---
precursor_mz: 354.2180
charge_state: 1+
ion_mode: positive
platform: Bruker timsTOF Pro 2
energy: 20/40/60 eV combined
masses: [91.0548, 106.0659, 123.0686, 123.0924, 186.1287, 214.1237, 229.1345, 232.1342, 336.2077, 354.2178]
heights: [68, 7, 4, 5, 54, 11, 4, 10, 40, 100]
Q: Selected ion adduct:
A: [M+H]+
Q: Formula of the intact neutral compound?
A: C21H27N3O2
Q: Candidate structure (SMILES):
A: Cc1cccnc1CNC(=O)CC1(O)CCCN(Cc2ccccc2)C1
